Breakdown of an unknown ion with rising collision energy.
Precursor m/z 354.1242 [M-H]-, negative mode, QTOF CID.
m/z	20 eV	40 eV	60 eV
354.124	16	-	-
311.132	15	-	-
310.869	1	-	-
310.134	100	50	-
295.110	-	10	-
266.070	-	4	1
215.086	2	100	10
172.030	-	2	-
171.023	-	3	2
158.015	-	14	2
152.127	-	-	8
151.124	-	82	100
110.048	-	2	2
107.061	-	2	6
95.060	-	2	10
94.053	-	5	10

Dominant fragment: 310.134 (C13H20N5O2S-) at low energy, 151.124 (C9H15N2-) at high energy.
{"fragments": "310.134 C13H20N5O2S-, 215.086 C9H15N2O2S-, 151.124 C9H15N2-", "formula": "C14H21N5O4S", "smiles": "Cc1nn(CC(C)C)c(C)c1S(=O)(=O)Nc1cnn(C)c1C(=O)O"}
